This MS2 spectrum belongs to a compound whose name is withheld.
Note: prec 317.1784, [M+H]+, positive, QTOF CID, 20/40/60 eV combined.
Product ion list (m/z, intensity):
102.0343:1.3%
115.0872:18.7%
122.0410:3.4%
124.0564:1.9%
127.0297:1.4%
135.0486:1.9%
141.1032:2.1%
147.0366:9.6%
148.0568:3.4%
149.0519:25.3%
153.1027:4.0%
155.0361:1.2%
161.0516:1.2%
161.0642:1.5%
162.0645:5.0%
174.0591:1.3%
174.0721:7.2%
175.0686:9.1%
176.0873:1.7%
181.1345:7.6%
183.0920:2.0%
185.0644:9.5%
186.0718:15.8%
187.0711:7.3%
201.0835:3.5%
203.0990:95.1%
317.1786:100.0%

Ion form [M+H]+; neutral M computed as 317.1784 - 1.0073 = 316.1711.
A 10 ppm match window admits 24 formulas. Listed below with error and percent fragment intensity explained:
C14H22F2N4O2 +0.1 ppm, 25%
C17H21FN4O +3.7 ppm, 91%
C9H25FN6O3S +5.8 ppm, 64%
C10H18F2N10 +8.6 ppm, 72%
C12H24N6O2S +9.4 ppm, 84%
best_formula=C17H21FN4O ppm_error=+3.7 rdbe=9
Reading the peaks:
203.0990 C12H12FN2+, loss of C5H10N2O
186.0718 C12H9FN+, loss of C5H13N3O
185.0644 C12H8FN+, loss of C5H14N3O
175.0686 C10H8FN2+, loss of C7H14N2O
149.0519 C8H6FN2+, loss of C9H16N2O
147.0366 C8H4FN2+, loss of C9H18N2O
115.0872 C5H11N2O+, loss of C12H11FN2
Cleaved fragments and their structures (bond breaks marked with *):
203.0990 *C1CCN(c2cccc(F)c2C#N)CC1
115.0872 *N1CCN(CC)C1=O
Compound: CCN1CCN(C2CCN(c3cccc(F)c3C#N)CC2)C1=O; Formula: C17H21FN4O
